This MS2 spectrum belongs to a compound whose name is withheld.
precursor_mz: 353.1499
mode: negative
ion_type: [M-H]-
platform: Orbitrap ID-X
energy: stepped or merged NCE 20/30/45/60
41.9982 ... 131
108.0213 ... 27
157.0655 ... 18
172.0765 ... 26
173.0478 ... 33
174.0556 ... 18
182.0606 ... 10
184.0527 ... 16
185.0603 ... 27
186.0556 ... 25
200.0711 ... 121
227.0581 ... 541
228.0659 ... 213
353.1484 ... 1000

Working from [M-H]-: M = 353.1499 + 1.0073 = 354.1572 Da.
The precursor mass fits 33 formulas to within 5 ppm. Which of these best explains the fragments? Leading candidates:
C14H23N6O3P +0.7 ppm, 100%
C13H19FN8O3 +2.2 ppm, 100%
C20H22N2O4 -2.2 ppm, 100%
Candidate C20H22N2O4 preferred (-2.2 ppm, RDBE 11); candidates such as C14H23N6O3P achieve the same coverage only with more heteroatom kinds.
Identify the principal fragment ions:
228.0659 C13H10NO3-, loss of C7H11NO
227.0581 C13H9NO3-, loss of C7H12NO
200.0711 C12H10NO2-, loss of C8H11NO2
173.0478 C10H7NO2-, loss of C10H14NO2
41.9982 CNO-, loss of C19H21NO3; cyanate
Explained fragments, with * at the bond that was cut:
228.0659 *Oc1ccc(O)c(-c2cccc(C(N)=O)c2)c1
227.0581 *Oc1ccc(O)c(-c2cccc(C(N)=O)c2)c1
Compound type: Benzene and substituted derivatives / Biphenyls and derivatives
All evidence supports C20H22N2O4 with the connectivity NC(=O)c1cccc(-c2cc(OC(=O)NC3CCCCC3)ccc2O)c1.
